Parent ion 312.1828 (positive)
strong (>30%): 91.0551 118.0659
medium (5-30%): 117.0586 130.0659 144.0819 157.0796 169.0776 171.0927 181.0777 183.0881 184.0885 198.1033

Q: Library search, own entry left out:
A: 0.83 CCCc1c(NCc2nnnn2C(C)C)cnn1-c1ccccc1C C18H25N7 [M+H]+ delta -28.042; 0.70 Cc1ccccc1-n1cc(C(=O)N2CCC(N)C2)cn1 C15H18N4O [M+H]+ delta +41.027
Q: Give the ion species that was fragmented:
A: [M+H]+
Q: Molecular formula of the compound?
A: C17H21N5O
Q: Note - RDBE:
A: 10
Q: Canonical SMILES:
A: CCCc1c(NCc2nc(C)no2)cnn1-c1ccccc1C
Q: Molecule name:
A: N-[(3-methyl-1,2,4-oxadiazol-5-yl)methyl]-1-(2-methylphenyl)-5-propyl-1H-pyrazol-4-amine
Q: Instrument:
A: Bruker timsTOF Pro 2
Q: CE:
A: 60 eV
Q: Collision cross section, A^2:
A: 176.2
